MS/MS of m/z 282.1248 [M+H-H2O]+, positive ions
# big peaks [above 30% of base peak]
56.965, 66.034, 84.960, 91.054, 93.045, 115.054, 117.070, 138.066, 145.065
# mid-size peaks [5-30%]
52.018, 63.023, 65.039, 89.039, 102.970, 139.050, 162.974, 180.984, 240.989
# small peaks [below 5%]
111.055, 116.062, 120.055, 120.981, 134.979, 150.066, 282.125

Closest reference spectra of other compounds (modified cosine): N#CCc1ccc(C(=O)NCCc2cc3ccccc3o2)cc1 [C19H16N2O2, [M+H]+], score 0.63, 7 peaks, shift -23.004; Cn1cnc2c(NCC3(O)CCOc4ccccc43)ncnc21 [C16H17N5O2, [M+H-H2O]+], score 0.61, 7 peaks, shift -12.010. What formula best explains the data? C16H17N3O3. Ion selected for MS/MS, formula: C16H16N3O2+. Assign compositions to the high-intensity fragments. 145.065 C10H9O+; 138.066 C6H8N3O+; 117.070 C9H9+; 115.054 C9H7+; 91.054 C7H7+. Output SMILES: Cc1cc(C(=O)NCC(Cc2ccccc2)C(=O)O)ncn1. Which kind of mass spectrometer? Orbitrap ID-X, MSn scans merged into one pseudo-MS2. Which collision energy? NCE 15/20/40/60 merged.
